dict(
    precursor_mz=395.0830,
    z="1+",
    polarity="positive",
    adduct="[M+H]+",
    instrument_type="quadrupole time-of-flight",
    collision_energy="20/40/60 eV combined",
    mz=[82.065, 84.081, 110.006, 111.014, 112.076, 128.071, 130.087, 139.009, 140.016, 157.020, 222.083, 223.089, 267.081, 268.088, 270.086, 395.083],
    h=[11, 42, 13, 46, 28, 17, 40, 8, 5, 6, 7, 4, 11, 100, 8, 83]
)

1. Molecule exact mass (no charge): 394.0754
2. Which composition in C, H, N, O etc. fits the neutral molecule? C18H19ClN2O4S
3. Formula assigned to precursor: C18H20ClN2O4S+
4. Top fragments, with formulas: 267.081 C12H15N2O3S+; 130.087 C6H12NO2+; 128.071 C6H10NO2+; 112.076 C6H10NO+; 111.014 C5H5NS+; 110.006 C5H4NS+; 84.081 C5H10N+; 82.065 C5H8N+
5. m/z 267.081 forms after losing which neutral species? C6H5ClO
6. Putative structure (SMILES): CC1(C(=O)O)CCN(C(=O)Cc2csc(COc3ccc(Cl)cc3)n2)C1
